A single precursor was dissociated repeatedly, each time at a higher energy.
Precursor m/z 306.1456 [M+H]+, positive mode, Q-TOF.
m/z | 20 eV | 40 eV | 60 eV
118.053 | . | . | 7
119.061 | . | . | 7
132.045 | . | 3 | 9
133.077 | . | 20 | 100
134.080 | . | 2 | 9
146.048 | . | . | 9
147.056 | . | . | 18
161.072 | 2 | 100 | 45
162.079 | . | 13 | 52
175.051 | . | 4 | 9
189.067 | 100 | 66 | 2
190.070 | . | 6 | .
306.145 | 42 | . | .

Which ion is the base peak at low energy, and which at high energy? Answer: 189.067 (C10H9N2O2+) and 133.077 (C8H9N2+), respectively.
Major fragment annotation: 189.067 C10H9N2O2+, 162.079 C9H10N2O+, 161.072 C9H9N2O+, 147.056 C8H7N2O+, 133.077 C8H9N2+
Formula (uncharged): C15H19N3O4
Canonical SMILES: N(CCCC(=O)OC)C(=O)c1ccc2oc(N(C)C)nc2c1
